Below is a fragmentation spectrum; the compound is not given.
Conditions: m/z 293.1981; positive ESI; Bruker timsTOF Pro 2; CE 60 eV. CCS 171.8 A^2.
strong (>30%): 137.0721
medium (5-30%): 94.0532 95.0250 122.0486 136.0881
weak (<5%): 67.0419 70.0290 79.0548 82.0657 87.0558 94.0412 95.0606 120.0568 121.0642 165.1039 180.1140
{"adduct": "[M+H]+", "formula": "C15H24N4O2", "smiles": "CCC1C(=O)NCCN1C(=O)c1cc(C(C)C)nn1CC"}
